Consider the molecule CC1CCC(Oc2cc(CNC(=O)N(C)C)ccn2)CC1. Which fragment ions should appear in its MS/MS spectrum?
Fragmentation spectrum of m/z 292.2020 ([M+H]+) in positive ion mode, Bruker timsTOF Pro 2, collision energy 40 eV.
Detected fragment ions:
m/z 72.0454, int 6
m/z 133.0405, int 10
m/z 151.0513, int 100
m/z 196.1087, int 6
